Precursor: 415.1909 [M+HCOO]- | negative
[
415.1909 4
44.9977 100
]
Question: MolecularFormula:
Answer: C18H30N2O4S
Question: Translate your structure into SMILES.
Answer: O=C(CCC1CCCCC1)N1CCN(C(=O)C2CCS(=O)(=O)C2)CC1
Question: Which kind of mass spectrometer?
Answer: Orbitrap ID-X
Question: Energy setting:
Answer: 15% (normalized)
